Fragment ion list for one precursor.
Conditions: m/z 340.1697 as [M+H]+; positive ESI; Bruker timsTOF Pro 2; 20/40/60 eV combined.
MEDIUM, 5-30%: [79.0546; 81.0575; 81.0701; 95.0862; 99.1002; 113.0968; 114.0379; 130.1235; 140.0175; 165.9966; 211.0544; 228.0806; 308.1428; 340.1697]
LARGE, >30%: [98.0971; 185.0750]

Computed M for [M+H]+: 340.1697 - 1.0073 = 339.1624
Taking C16H25N3O3S from the 42 candidates at 10 ppm (+2.2 ppm error, RDBE 6).
MS2 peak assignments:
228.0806 C9H14N3O2S+, loss of C7H12O
185.0750 C8H13N2OS+, loss of C8H13NO2
114.0379 C5H8NS+, loss of C11H18N2O3
98.0971 C6H12N+, loss of C10H14N2O3S
81.0701 C6H9+, loss of C10H17N3O3S
Candidate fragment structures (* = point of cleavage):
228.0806 *NC(=O)Nc1cc(C(=O)NCC)sc1C
185.0750 *Nc1cc(C(=O)NCC)sc1C
114.0379 *Nc1cc(*)sc1C
98.0971 *CCC1(CN*)CC1
Conclusion: N-ethyl-4-[({[1-(2-methoxyethyl)cyclopropyl]methyl}carbamoyl)amino]-5-methylthiophene-2-carboxamide, C16H25N3O3S, CCNC(=O)c1cc(NC(=O)NCC2(CCOC)CC2)c(C)s1.
